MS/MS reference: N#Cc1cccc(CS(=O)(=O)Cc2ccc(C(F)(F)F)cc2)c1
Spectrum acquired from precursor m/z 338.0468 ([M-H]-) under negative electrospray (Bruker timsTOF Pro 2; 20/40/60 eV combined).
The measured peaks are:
<mz>274.086 338.048 254.079 179.005 221.997 102.035 272.070 158.035</mz>
<intensity>100 40 38 30 29 17 11 9</intensity>
<assignment>"" "C16H11F3NO2S-" "" "C8H5NO2S-" "C8H5F3O2S-" "C7H4N-" "" "C8H5F3-"</assignment>
